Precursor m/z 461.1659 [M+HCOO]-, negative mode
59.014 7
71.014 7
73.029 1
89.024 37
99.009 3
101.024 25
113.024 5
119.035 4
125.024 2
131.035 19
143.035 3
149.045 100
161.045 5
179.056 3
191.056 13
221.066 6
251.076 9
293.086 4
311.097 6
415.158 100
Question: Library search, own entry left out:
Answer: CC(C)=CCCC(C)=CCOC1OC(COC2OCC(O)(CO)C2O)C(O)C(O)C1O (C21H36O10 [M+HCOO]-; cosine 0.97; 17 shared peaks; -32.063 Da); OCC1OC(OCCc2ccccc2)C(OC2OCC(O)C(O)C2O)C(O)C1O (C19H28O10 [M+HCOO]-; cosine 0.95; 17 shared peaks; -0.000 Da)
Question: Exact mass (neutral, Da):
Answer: 416.1682
Question: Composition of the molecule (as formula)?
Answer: C19H28O10
Question: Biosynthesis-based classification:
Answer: Shikimates and Phenylpropanoids > Phenylethanoids (C6-C2) > Phenylethanoids
Question: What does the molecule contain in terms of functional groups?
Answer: alcohol; glycoside; benzene ring
Question: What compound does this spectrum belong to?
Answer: Icariside D1
Question: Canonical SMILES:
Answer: C(COC1OC(COC2OCC(O)(CO)C2O)C(O)C(O)C1O)c1ccccc1
Question: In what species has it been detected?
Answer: Atractylodes lancea, Atractylodes japonica, Helichrysum arenarium
Question: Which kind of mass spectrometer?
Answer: Orbitrap ID-X
Question: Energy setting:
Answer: 20% (normalized)
